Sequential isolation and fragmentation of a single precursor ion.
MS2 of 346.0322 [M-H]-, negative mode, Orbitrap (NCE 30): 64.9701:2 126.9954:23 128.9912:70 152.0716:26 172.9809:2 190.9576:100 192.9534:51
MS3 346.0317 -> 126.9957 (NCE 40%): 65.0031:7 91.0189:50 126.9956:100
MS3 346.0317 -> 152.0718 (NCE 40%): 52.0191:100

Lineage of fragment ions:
C14H14ClFNO4S- -(C6H4ClFO2S)-> C8H10NO2-
Q: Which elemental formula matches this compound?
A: C14H15ClFNO4S
Q: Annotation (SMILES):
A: c1cc(Cl)c(F)c(S(=O)(=O)N2CC3CCCC3C2C(=O)O)c1
